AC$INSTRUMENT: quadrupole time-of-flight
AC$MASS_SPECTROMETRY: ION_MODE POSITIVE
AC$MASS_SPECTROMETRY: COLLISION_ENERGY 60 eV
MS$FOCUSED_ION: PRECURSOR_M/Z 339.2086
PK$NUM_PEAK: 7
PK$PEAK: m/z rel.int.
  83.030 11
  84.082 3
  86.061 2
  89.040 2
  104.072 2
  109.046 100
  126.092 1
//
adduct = [M+H]+
candidate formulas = C19H31O3P (+0.7 ppm), C15H28F2N2O4 (-1.2 ppm), C18H27FN2O3 (+2.2 ppm), C13H28ClFN6O (+4.8 ppm); 30 CHNOPSFCl formulas within 10 ppm
formula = C18H27FN2O3
diagnostic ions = 109.046 = fluorobenzyl
rdbe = 6
groups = amide, tertiary amine, benzene ring, morpholine, aryl fluoride
smiles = CN(C)C(=O)COCC1CN(Cc2ccc(F)cc2)CC(C)(C)O1
name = 2-({4-[(4-fluorophenyl)methyl]-6,6-dimethylmorpholin-2-yl}methoxy)-N,N-dimethylacetamide
